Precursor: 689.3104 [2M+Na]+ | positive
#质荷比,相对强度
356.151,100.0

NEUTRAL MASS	333.1601
FORMULA	C16H20FN5O2
INSTRUMENT	Bruker timsTOF Pro 2
COLLISION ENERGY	40 eV
CCS	247.6
